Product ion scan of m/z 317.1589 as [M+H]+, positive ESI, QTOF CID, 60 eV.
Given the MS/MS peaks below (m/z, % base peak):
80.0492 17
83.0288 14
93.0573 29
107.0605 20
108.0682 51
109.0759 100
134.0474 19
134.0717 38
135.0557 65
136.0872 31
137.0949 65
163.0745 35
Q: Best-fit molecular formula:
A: C14H19F3N4O
Q: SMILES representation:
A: Cc1ccc(NC(=O)NC2(C(F)(F)F)CCC2)c(N(C)C)n1
